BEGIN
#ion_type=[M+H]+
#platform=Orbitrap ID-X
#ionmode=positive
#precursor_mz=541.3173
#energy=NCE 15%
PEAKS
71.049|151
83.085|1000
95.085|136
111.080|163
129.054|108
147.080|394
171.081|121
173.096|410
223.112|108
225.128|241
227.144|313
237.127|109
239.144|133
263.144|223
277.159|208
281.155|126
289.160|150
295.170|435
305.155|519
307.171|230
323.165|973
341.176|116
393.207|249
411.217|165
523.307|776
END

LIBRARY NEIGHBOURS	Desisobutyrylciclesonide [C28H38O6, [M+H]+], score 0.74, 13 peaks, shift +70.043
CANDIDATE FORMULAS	C32H44O7 (+2.4 ppm), C27H45ClN4O5 (+4.0 ppm), C25H45ClN8OS (-4.7 ppm); 98 CHNOPSFCl formulas within 5 ppm
FORMULA	C32H44O7
FRAGMENTS	523.307 C32H43O6+, 323.165 C21H23O3+, 305.155 C21H21O2+, 295.170 C20H23O2+, 83.085 C6H11+
